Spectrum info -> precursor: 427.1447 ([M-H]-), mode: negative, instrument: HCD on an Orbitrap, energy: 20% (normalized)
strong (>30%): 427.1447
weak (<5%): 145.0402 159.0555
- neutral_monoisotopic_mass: 428.1518
- Formula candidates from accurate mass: C21H24N4O4S (+0.4 ppm), C17H29FO9S (+0.8 ppm), C29H20N2O2 (-1.2 ppm), C18H28ClF3N2O2S (+1.8 ppm), C22H20N8S (-2.8 ppm); 101 CHNOPSFCl formulas within 5 ppm
- Give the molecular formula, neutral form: C21H24N4O4S
- Double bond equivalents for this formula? 12
- Molecular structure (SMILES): CCCCN(C)S(=O)(=O)c1ccc(NC(=O)Cn2cnc3ccccc3c2=O)cc1
